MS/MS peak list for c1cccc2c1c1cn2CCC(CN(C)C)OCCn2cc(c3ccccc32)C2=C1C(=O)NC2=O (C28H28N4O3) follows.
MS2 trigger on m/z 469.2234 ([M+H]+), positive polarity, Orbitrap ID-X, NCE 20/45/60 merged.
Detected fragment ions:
m/z 42.0337, intensità 4 "C2H4N+";
m/z 58.0649, intensità 100 "C3H8N+";
m/z 82.0648, intensità 6;
m/z 84.0805, intensità 29;
m/z 98.0961, intensità 19;
m/z 118.0648, intensità 3;
m/z 283.1234, intensità 2;
m/z 289.0976, intensità 6;
m/z 469.2230, intensità 21 "C28H29N4O3+"
